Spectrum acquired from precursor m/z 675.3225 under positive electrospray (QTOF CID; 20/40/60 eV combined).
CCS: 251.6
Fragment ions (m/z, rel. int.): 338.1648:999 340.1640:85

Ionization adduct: [2M+H]+. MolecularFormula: C15H23N5O2S. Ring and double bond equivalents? 7.
